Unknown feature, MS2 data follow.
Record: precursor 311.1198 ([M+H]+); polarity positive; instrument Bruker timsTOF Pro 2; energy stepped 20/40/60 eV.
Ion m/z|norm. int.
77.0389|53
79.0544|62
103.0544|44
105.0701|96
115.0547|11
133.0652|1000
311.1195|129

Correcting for [M+H]+, the parent compound comes out at 311.1198 - 1.0073 = 310.1125 Da.
formula_candidates=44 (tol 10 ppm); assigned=C18H15FN2O2; error=+2.5 ppm; rdbe=12
Candidate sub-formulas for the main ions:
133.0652 C9H9O+, loss of C9H7FN2O
105.0701 C8H9+, loss of C10H7FN2O2
103.0544 C8H7+, loss of C10H9FN2O2
79.0544 C6H7+, loss of C12H9FN2O2
77.0389 C6H5+, loss of C12H11FN2O2; phenyl
Structural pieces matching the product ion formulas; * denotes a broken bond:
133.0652 *Cc1ccc2c(c1)CCO2
Name: 2-[2-(2,3-dihydro-1-benzofuran-5-yl)ethyl]-7-fluoro-3,4-dihydroquinazolin-4-one; Formula: C18H15FN2O2; SMILES: c1(=O)[nH]c(CCc2ccc3c(c2)CCO3)nc2cc(F)ccc12
